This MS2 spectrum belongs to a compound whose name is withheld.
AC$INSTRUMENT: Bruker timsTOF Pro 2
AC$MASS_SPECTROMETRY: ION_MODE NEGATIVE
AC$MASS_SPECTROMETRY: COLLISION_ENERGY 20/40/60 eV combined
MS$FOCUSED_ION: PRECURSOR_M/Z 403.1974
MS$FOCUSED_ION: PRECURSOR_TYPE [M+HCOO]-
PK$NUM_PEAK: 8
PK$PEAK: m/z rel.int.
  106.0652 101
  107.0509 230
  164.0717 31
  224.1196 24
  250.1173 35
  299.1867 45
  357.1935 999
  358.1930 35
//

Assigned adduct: [M+HCOO]-. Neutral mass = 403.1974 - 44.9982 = 358.1992 Da.
Accurate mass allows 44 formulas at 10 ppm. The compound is C19H26N4O3 (-3.6 ppm, 9 rings plus double bonds).
How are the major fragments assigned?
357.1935 C19H25N4O3-, loss of formic acid from the adduct (CH2O2)
250.1173 C12H16N3O3-, loss of C8H11NO2
164.0717 C9H10NO2-, loss of C11H17N3O3
107.0509 C7H7O-, loss of C13H20N4O4
106.0652 C7H8N-, loss of C13H19N3O5
The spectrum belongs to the C19H26N4O3 compound Cc1ccc(OCC(=O)NCC2OCCN(C)C2c2cncn2C)cc1.
